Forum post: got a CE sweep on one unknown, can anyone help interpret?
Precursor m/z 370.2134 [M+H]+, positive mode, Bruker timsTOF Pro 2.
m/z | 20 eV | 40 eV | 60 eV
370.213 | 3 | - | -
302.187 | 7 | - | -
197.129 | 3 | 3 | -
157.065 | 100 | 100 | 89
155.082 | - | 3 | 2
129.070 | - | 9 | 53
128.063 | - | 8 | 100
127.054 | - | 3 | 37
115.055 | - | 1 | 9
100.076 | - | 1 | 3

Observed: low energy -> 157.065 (C11H9O+) base peak; high energy -> 128.063 (C10H8+) base peak.
Fragments	157.065 C11H9O+, 129.070 C10H9+, 128.063 C10H8+, 127.054 C10H7+
Formula	C21H27N3O3
Smiles	CC1CN(C(=O)NC(c2ccccc2)c2ccco2)CC1N1CCOCC1
